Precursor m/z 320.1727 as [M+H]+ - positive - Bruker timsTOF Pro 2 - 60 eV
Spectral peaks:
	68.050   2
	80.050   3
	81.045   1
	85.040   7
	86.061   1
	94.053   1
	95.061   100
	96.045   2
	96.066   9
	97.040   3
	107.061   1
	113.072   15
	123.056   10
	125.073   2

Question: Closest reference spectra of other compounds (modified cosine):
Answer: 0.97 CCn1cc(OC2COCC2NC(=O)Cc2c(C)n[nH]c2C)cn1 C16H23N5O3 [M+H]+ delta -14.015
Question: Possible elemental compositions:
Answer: C10H24F3N5OS (+0.2 ppm), C14H26ClN3O3 (-2.7 ppm), C15H21N5O3 (+3.1 ppm), C9H23F2N5O5 (-4.1 ppm), C20H21N3O (-9.5 ppm); 21 CHNOPSFCl formulas within 10 ppm
Question: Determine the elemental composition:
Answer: C15H21N5O3
Question: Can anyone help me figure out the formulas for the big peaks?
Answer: 123.056 C6H7N2O+, 113.072 C5H9N2O+, 97.040 C4H5N2O+, 95.061 C5H7N2+, 85.040 C3H5N2O+, 80.050 C5H6N+
Question: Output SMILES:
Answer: n1(CC)cc(OC2COCC2NC(=O)Cc2cnn(C)c2)cn1
